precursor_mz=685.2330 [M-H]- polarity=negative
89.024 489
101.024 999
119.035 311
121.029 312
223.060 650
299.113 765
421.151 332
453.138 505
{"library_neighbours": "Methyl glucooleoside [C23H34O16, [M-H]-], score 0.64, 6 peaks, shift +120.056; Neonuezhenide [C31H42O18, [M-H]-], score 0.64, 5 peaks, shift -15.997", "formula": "C31H42O17", "fragments": "453.138 C21H25O11-; 299.113 C14H19O7-; 223.060 C11H11O5-; 101.024 C4H5O3-; 89.024 C3H5O3-", "rdbe": "11", "np_class": "Terpenoids; Monoterpenoids; Secoiridoid monoterpenoids", "smiles": "CC=C1C(OC2OC(CO)C(O)C(O)C2O)OC=C(C(=O)OC)C1CC(=O)OCC1OC(OCCc2ccc(O)cc2)C(O)C(O)C1O", "name": "Nuezhenide", "instrument": "Orbitrap ID-X", "collision_energy": "NCE 30%"}
